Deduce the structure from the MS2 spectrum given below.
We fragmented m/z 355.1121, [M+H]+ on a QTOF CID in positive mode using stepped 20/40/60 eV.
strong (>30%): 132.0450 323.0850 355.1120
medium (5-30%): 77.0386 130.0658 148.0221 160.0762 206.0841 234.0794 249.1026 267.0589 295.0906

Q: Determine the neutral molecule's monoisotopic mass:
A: 354.1038
Q: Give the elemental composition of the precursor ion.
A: C19H19N2O3S+
Q: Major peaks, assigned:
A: 323.0850 C18H15N2O2S+, 295.0906 C17H15N2OS+, 267.0589 C15H11N2OS+, 249.1026 C16H13N2O+, 234.0794 C15H10N2O+
Q: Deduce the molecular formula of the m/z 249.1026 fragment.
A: C16H13N2O+
Q: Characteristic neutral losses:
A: CH4O (methanol) to 323.0850, C4H8O2 (C4H8O2) to 267.0589
Q: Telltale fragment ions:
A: 77.0386 = phenyl
Q: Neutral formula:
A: C19H18N2O3S
Q: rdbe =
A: 12
Q: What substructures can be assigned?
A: ester, methoxy, thioether, benzene ring, pyrimidine
Q: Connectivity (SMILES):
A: COC(=O)CSc1nc2ccccc2c(=O)n1-c1cccc(C)c1C
